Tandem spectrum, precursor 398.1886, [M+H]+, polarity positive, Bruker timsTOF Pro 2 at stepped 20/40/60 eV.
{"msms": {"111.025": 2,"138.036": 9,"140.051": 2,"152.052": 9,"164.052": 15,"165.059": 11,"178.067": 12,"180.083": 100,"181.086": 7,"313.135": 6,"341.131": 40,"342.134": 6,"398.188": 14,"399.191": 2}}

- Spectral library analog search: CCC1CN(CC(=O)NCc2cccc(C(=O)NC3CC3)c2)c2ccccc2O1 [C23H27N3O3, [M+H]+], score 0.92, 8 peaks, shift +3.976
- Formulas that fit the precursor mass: C20H29FNO4P (-1.3 ppm), C16H26F3N3O5 (-2.9 ppm), C22H24FN3O3 (+2.9 ppm); 82 CHNOPSFCl formulas within 10 ppm
- Best-fit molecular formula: C22H24FN3O3
- For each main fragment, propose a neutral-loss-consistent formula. 341.131 C19H18FN2O3+; 180.083 C10H11FNO+; 164.052 C9H7FNO+
- Assign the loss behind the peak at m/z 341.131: C3H7N
- Tentative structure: CC1CN(CC(=O)NCc2cccc(C(=O)NC3CC3)c2)c2cccc(F)c2O1
